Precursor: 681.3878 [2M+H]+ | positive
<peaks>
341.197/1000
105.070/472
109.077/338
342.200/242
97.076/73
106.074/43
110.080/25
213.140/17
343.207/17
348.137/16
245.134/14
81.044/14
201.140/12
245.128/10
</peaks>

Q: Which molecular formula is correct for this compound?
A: C19H24N4O2
Q: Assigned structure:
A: CCn1cc(CNC(=O)C2CC(=O)N(Cc3ccc(C)cc3)C2)cn1
Q: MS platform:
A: Bruker timsTOF Pro 2
Q: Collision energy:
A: stepped 20/40/60 eV
Q: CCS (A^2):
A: 247.8
